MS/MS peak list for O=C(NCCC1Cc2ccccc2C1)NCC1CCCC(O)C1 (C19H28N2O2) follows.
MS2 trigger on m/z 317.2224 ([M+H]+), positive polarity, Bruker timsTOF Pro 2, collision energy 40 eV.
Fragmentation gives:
# DOMINANT, 30-100%
95.086 [C7H11+]; 112.112 [C7H14N+]; 145.101 [C11H13+]
# INTERMEDIATE, 5-30%
67.055 [C5H7+]; 117.070 [C9H9+]
# MINOR, 0-5%
93.070 [C7H9+]; 130.123 [C7H16NO+]; 143.086 [C11H11+]
CCS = 179.1
